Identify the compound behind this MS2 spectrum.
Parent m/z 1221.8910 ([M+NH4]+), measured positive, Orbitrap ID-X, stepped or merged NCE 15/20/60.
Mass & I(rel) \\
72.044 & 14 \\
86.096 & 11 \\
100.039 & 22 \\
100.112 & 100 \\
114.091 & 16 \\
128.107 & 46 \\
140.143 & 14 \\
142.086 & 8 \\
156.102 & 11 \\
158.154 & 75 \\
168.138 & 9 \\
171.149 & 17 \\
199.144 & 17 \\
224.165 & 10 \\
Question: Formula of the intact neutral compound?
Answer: C62H113N11O12
Question: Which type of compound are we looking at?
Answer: Organic acids and derivatives / Peptidomimetics
Question: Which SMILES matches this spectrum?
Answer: CCCCC(C)C(O)C1C(=O)NC(CC)C(=O)N(C)CC(=O)N(C)C(CC(C)C)C(=O)NC(C(C)C)C(=O)N(C)C(CC(C)C)C(=O)NC(C)C(=O)NC(C)C(=O)N(C)C(CC(C)C)C(=O)N(C)C(CC(C)C)C(=O)N(C)C(C(C)C)C(=O)N1C
Question: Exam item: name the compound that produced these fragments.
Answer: Dihydrocyclosporin A
